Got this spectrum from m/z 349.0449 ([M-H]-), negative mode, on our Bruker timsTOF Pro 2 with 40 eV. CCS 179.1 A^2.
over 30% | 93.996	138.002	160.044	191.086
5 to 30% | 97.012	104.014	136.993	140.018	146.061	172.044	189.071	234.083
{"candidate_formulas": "C13H19ClN2O3S2 (-1.1 ppm), C17H5F3N6 (-1.7 ppm), C21H12ClFO2 (+3.4 ppm), C9H18ClF2N4O2PS (-6.5 ppm), C15H7FN8S (+6.7 ppm); 135 CHNOPSFCl formulas within 10 ppm", "formula": "C13H19ClN2O3S2", "precursor_ion": "C13H18ClN2O3S2-", "smiles": "c1(CC(=O)NCC2CCCC2NS(C)(=O)=O)ccc(Cl)s1"}
